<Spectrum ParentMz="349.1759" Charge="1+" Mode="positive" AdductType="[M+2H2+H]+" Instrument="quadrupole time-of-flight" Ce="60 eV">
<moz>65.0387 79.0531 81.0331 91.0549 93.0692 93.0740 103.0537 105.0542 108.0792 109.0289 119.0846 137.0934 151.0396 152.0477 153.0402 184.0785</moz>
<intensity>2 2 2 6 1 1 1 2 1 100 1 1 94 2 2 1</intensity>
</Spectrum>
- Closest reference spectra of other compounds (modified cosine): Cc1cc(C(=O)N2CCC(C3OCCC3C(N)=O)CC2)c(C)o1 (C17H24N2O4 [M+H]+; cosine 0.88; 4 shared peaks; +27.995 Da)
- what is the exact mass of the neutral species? 344.1370
- So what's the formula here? C16H22F2N2O2S
- Molecular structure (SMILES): CC(NCC1(C(N)=O)CCOCC1)c1ccc(SC(F)F)cc1
- State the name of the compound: 4-{[(1-{4-[(difluoromethyl)sulfanyl]phenyl}ethyl)amino]methyl}oxane-4-carboxamide
